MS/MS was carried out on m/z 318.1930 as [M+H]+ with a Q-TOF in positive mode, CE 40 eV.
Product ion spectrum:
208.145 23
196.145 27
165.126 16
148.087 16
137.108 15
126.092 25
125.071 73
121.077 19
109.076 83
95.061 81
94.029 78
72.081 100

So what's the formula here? C16H23N5O2
Inferred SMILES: CCN1CCOC(CNC(=O)c2ccc[nH]2)C1c1cnn(C)c1
Name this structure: N-{[(2S,3S)-4-ethyl-3-(1-methyl-1H-pyrazol-4-yl)morpholin-2-yl]methyl}-1H-pyrrole-2-carboxamide
